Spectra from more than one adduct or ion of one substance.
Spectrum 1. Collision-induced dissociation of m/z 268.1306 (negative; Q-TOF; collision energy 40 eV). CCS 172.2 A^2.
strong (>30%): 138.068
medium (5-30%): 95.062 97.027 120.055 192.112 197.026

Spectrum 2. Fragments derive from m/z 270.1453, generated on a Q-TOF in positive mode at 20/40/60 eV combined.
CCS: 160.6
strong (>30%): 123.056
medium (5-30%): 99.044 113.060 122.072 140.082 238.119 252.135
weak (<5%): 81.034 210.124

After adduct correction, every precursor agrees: 269.1379 from 268.1306 as [M-H]-, 269.1380 from 270.1453 as [M+H]+.
1. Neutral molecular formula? C12H19N3O4
2. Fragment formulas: from the [M+H]+ precursor, 252.135 C12H18N3O3+, 238.119 C11H16N3O3+, 140.082 C6H10N3O+, 123.056 C6H7N2O+, 113.060 C6H9O2+
3. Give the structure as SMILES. COCC(C)(CC(=O)O)NC(=O)c1cc(C)n(C)n1
4. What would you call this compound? 3-[(1,5-dimethyl-1H-pyrazol-3-yl)formamido]-4-methoxy-3-methylbutanoic acid
